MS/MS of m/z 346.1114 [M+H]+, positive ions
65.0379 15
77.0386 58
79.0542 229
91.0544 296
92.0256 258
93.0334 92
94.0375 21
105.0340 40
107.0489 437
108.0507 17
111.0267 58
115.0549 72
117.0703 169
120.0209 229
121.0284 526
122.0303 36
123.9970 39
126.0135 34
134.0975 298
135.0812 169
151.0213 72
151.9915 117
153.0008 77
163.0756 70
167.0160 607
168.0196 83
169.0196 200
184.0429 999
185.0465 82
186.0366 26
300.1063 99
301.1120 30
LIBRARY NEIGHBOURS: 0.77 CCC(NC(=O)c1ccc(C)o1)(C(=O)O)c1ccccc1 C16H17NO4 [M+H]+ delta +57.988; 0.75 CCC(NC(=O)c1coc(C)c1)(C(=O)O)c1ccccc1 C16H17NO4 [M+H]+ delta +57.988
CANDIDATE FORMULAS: C18H19NO4S (+1.9 ppm), C13H14F3N5O3 (-2.2 ppm), C13H19F4NO3S (+5.6 ppm), C8H18ClF2N9S (-6.2 ppm), C17H22Cl2FNO (-6.2 ppm); 75 CHNOPSFCl formulas within 10 ppm
FORMULA: C18H19NO4S
PRECURSOR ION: C18H20NO4S+
GROUPS: carboxylic acid, amide, benzene ring
SMILES: CCC(NC(=O)c1ccc(S(C)=O)cc1)(C(=O)O)c1ccccc1
INSTRUMENT: Bruker timsTOF Pro 2
COLLISION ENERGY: stepped 20/40/60 eV
CCS: 182.4
